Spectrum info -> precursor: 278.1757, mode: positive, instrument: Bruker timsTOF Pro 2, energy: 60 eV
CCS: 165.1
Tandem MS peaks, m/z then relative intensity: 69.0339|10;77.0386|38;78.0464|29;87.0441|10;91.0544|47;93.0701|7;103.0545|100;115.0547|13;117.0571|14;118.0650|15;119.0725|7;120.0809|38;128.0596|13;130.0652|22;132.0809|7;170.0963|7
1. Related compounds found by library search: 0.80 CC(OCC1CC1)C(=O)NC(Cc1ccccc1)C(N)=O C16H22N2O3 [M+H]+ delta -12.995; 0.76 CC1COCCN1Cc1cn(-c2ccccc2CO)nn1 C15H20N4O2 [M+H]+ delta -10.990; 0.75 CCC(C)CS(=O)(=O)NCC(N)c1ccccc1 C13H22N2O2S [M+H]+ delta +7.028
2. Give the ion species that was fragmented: [M+H]+
3. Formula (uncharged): C16H23NO3
4. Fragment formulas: 120.0809 C8H10N+; 103.0545 C8H7+; 91.0544 C7H7+; 78.0464 C6H6+; 77.0386 C6H5+
5. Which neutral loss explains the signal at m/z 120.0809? C8H14O3
6. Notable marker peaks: 91.0544 = benzyl/tropylium; 77.0386 = phenyl
7. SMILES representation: CC1(C)COC(c2ccccc2)CN1CCCC(=O)O
